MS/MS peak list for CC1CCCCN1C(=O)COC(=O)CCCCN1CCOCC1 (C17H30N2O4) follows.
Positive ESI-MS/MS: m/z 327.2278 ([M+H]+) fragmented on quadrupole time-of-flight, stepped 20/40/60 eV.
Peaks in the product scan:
327.229 999
170.118 419
158.118 68
142.123 35
126.092 463
98.097 68
CCS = 175.0
